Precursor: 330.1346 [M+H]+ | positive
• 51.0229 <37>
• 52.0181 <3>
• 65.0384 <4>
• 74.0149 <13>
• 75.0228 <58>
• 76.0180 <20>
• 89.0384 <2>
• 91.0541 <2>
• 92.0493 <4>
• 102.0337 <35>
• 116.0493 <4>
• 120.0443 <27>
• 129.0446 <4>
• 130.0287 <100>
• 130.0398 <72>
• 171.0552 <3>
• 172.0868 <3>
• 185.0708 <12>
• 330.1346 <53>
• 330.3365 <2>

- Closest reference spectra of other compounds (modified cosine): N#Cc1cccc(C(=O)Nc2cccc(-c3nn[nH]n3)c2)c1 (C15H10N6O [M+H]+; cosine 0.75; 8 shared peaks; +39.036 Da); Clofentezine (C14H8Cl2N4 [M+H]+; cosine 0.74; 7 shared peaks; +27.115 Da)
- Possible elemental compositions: C15H20FNO6 (-0.4 ppm), C11H19N7O3S (+1.0 ppm), C19H15N5O (-1.0 ppm), C10H21ClFN5O4 (+2.2 ppm), C9H24N5O4PS (-4.1 ppm); 21 CHNOPSFCl formulas within 5 ppm
- So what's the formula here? C19H15N5O
- Predicted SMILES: N#Cc1cccc(C(=O)N2CC(n3cc(-c4ccccc4)nn3)C2)c1
- Instrument: Orbitrap ID-X, MSn scans merged into one pseudo-MS2
- Collision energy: NCE 20/30/40/60 merged
